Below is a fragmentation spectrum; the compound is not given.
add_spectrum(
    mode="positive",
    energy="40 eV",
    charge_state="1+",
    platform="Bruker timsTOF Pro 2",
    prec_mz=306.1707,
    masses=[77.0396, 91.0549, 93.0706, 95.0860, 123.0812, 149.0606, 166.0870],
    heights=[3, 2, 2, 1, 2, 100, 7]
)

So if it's [M+H]+, the molecule itself is 306.1707 - 1.0073 = 305.1634 Da.
Searched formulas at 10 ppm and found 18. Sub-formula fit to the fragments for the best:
C10H23N7O2S +0.1 ppm, 100%
C14H24FNO5 -1.4 ppm, 100%
C17H23NO4 +2.3 ppm, 100%
C10H20FN7O3 +7.4 ppm, 100%
C8H22F3N7S +8.1 ppm, 93%
Tie-break: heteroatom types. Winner C17H23NO4 (+2.3 ppm, RDBE 7); runner-up C10H23N7O2S needs more element kinds.
Fragment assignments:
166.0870 C9H12NO2+, loss of C8H12O2
149.0606 C9H9O2+, loss of C8H15NO2
Likely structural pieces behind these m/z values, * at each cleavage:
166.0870 *NC(=O)c1occ2c1CCCC2
149.0606 *C(=O)c1occ2c1CCCC2
It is N-[(1R,3R)-3-hydroxy-7-oxaspiro[3.5]nonan-1-yl]-4,5,6,7-tetrahydro-2-benzofuran-1-carboxamide, C17H23NO4; SMILES string C1CC2(CCO1)C(O)CC2NC(=O)c1occ2c1CCCC2.
